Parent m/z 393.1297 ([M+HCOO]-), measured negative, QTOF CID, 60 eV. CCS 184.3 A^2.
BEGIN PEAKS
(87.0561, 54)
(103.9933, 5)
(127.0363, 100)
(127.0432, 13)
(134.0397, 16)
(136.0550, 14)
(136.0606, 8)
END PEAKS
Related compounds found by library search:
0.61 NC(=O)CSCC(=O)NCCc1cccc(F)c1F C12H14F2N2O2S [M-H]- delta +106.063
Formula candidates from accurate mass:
C15H22F2N2O3S (-1.2 ppm), C15H20ClF3N4 (-3.9 ppm), C15H19F3N2O4 (+5.2 ppm), C16H20F4N2S (+9.1 ppm), C14H25Cl2F3N2 (-9.2 ppm); 87 CHNOPSFCl formulas within 10 ppm
Identify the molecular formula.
C15H22F2N2O3S
Calculated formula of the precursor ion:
C16H23F2N2O5S-
Can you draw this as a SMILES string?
CCN(C(=O)NCCc1cccc(F)c1F)C(C)CS(C)(=O)=O
Structure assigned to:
1-[2-(2,3-difluorophenyl)ethyl]-3-ethyl-3-(1-methanesulfonylpropan-2-yl)urea
